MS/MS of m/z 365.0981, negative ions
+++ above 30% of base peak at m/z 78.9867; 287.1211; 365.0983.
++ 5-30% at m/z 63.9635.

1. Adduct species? [M-H]-
2. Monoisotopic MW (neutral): 366.1050
3. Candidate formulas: C17H19FN2O4S (+1.1 ppm), C10H24Cl2N4O6 (-5.2 ppm), C17H14N6O4 (-6.2 ppm); 129 CHNOPSFCl formulas within 10 ppm
4. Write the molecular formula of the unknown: C17H19FN2O4S
5. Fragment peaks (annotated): 287.1211 C16H16FN2O2-; 78.9867 CH3O2S-; 63.9635 O2S-
6. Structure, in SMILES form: CN(CC(=O)NCc1ccc(Oc2ccc(F)cc2)cc1)S(C)(=O)=O
7. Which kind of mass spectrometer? Bruker timsTOF Pro 2
8. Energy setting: 20 eV
9. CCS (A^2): 192.0
